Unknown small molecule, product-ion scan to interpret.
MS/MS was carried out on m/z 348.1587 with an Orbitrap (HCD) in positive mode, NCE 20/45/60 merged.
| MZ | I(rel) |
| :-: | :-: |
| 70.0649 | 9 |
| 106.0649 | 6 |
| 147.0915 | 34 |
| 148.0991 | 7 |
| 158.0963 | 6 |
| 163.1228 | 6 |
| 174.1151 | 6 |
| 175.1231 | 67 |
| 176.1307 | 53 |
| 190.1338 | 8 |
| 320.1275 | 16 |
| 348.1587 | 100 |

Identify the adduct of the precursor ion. [M+H]+. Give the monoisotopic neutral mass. 347.1513. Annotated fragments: 320.1275 C15H19ClN5O+, 176.1307 C11H16N2+, 175.1231 C11H15N2+, 147.0915 C9H11N2+, 70.0649 C4H8N+. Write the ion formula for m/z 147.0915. C9H11N2+. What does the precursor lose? C2H4 (ethylene) to 320.1275. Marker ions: 70.0649 = pyrrolinium (proline/pyrrolidine immonium). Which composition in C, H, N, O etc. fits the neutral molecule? C17H22ClN5O. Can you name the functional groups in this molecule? aniline nitrogen; pyridine; pyrrolidine; pyrimidine; aryl chloride. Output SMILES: c1c(CNc2ncc(Cl)c(OCC)n2)cc(N2CCCC2)nc1C.
